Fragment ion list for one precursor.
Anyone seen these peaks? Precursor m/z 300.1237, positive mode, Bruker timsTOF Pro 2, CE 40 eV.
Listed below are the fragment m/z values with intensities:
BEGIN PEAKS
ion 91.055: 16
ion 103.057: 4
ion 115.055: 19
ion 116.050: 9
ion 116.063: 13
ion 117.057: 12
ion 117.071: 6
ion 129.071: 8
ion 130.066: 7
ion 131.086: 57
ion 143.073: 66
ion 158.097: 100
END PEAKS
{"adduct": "[M+H]+", "formula": "C17H17NO4", "smiles": "CC(C)(C#N)c1ccccc1COc1coc(CO)cc1=O"}
